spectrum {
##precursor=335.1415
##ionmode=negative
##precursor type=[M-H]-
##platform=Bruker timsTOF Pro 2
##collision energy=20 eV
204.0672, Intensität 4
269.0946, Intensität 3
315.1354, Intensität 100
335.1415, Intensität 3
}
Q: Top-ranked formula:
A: C17H21FN2O4
Q: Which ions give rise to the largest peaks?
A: 315.1354 C17H19N2O4-
Q: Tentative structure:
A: CCOC(=O)c1cc(NC(=O)C2CCN(C)C(=O)C2)c(F)cc1C
